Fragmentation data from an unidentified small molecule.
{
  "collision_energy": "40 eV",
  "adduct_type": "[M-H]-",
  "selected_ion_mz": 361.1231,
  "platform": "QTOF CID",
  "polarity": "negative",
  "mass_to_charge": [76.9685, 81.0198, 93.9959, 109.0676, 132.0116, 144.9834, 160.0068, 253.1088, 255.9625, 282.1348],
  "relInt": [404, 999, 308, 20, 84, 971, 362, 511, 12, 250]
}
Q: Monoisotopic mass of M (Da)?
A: 362.1300
Q: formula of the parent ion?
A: C18H21N2O4S-
Q: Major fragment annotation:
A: 160.0068 C5H6NO3S-; 144.9834 C4H3NO3S-; 76.9685 CHO2S-
Q: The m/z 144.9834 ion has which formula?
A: C4H3NO3S-
Q: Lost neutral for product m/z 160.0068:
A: C13H15NO
Q: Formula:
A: C18H22N2O4S
Q: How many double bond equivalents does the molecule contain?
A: 9
Q: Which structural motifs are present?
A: amide; sulfonamide; benzene ring; furan
Q: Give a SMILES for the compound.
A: c1cc(S(=O)(=O)NC)oc1C(=O)NC(C)c1ccc2c(c1)CCCC2
